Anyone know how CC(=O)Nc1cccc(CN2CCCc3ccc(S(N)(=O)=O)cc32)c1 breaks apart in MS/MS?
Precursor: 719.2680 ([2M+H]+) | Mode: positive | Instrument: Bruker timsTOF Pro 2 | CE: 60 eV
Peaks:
m/z,intensidad
106.066,103
132.082,28
148.076,999
211.054,181
237.139,41
279.150,480
